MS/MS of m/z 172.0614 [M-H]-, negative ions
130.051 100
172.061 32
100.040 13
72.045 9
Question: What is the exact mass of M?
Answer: 173.0688
Question: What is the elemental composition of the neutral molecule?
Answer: C7H11NO4
Question: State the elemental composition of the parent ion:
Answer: C7H10NO4-
Question: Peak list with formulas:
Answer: 130.051 C5H8NO3-, 100.040 C4H6NO2-, 72.045 C3H6NO-
Question: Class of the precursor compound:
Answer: Organic acids and derivatives > Carboxylic acids and derivatives > Amino acids, peptides, and analogues
Question: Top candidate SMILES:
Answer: O=C(C)N1CC(O)CC1C(=O)O
Question: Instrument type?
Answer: Orbitrap ID-X
Question: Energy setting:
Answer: NCE 15
